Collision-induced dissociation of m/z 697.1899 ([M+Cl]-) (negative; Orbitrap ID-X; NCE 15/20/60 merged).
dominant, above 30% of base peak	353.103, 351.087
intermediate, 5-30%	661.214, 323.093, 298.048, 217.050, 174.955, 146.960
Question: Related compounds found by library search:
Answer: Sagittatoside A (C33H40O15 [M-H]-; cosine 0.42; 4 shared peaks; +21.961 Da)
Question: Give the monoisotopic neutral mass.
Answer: 662.2211
Question: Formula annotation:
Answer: C32H38O15
Question: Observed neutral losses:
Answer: ClH (hydrogen chloride) to 661.214
Question: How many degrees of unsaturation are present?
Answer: 14
Question: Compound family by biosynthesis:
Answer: Shikimates and Phenylpropanoids / Flavonoids / Flavonols
Question: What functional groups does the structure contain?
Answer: phenol, alcohol, glycoside, benzene ring, prenyl
Question: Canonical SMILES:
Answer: O1C(C)C(O)C(O)C(O)C1Oc1c(-c2ccc(O)cc2)oc2c(CC=C(C)C)c(OC3OC(CO)C(O)C(O)C3O)cc(O)c2c1=O
Question: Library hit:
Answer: Epimedoside A
